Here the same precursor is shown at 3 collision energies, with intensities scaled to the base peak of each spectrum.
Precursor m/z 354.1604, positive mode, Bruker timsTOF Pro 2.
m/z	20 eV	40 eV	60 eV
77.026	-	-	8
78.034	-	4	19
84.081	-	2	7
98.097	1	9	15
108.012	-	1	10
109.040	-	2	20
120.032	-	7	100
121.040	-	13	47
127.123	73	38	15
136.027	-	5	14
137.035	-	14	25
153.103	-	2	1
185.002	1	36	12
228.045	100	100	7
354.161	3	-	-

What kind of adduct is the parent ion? [M+H]+
Predicted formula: C15H23N5O3S
Which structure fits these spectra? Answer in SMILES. CN(C)S(=O)(=O)c1ccc(NC(=O)N2CCN(C3CC3)CC2)nc1
